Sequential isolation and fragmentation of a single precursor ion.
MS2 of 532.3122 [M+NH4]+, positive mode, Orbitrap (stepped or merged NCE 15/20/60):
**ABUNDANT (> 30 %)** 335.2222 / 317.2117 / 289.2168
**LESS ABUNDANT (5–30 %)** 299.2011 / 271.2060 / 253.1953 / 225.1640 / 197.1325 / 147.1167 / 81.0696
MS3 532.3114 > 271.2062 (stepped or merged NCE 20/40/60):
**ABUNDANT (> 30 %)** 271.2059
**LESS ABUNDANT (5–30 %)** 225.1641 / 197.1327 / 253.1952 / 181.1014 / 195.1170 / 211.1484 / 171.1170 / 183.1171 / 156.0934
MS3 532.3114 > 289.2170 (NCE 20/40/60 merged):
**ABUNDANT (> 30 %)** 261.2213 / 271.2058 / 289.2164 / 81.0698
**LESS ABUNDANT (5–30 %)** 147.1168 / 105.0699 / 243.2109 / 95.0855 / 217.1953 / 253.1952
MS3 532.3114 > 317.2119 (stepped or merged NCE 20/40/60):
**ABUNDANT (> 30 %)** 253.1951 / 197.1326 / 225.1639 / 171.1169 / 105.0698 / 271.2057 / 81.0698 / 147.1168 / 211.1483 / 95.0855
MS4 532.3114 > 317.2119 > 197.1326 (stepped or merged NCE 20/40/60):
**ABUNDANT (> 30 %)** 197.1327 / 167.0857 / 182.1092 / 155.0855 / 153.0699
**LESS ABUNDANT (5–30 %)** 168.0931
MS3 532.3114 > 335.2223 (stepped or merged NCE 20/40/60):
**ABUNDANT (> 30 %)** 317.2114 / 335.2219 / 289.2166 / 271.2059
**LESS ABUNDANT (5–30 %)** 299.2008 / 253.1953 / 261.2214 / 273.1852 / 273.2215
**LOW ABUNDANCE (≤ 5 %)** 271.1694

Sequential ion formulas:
C26H46NO10+ -(C7H19NO9)-> C19H27O+
C26H46NO10+ -(C7H17NO8)-> C19H29O2+
C26H46NO10+ -(C6H17NO7)-> C20H29O3+ -(C5H12O3)-> C15H17+
C26H46NO10+ -(C6H15NO6)-> C20H31O4+
formula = C26H42O10
class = Fatty acyl glycosides
smiles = O(CCC1(C)CCC23OC2(C1)C(O)CC1C(C)(C(=O)O)CCCC13C)C1OC(CO)C(O)C(O)C1O
